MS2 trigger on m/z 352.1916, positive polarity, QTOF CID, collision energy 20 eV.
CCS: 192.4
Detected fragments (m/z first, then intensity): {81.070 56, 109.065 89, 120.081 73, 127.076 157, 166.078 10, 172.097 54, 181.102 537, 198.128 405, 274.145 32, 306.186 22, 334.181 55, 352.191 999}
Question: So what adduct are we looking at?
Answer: [M+H]+
Question: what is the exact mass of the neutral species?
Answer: 351.1834
Question: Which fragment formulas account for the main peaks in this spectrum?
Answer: 198.128 C14H16N+, 181.102 C14H13+, 127.076 C7H11O2+, 120.081 C8H10N+, 109.065 C7H9O+
Question: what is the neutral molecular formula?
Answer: C22H25NO3
Question: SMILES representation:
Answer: O=C(O)C1CCC(C(=O)NCC(c2ccccc2)c2ccccc2)CC1
